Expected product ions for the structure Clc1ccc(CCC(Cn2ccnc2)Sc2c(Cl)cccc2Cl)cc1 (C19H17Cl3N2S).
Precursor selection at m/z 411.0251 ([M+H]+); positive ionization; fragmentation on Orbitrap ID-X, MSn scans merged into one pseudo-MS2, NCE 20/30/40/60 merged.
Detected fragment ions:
High, >30%: 129.070, 130.078, 165.047 | Mid, 5-30%: 102.046, 115.054, 125.015, 128.062 | Low, <5%: 126.046
